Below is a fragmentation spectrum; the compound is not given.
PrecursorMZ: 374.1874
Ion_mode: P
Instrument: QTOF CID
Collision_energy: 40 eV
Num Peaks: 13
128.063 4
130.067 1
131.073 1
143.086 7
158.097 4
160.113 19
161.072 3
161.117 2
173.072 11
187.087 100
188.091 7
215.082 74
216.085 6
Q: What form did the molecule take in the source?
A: [M+H]+
Q: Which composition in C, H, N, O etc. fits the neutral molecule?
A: C23H23N3O2
Q: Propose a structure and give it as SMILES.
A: O=C(CCCc1nc2ccccc2c(=O)[nH]1)N1Cc2ccccc2C2(CC2)C1
